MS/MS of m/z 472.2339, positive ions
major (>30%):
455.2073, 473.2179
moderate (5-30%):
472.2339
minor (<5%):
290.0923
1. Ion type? [M+H]+
2. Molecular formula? C27H29N5O3
3. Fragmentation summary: 455.2073 C27H27N4O3+
4. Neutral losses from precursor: H3N (ammonia) to 455.2073
5. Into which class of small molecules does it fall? Benzene and substituted derivatives / Diphenylethers
6. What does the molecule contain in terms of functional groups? amide; benzene ring; piperidine; pyrazole
7. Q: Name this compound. Zanubrutinib
8. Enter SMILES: C=CC(=O)N1CCC(C2CCNc3c(C(N)=O)c(-c4ccc(Oc5ccccc5)cc4)nn32)CC1
9. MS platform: Orbitrap ID-X
10. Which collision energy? 20% (normalized)
